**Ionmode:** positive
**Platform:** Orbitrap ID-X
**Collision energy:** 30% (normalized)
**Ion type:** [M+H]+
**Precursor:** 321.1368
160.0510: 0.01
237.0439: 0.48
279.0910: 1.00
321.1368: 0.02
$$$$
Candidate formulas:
C14H24O6S (+0.5 ppm), C15H20N4O2S (-3.7 ppm), C11H22F2O8 (+3.9 ppm); 25 CHNOPSFCl formulas within 5 ppm
Neutral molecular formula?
C15H20N4O2S
Annotated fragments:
279.0910 C12H15N4O2S+; 237.0439 C9H9N4O2S+
Compound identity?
5-(2-isopropoxyanilino)-6-(propylsulfanyl)-1,2,4-triazin-3(2H)-one
Report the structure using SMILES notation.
O=c1nc(Nc2ccccc2OC(C)C)c(SCCC)n[nH]1
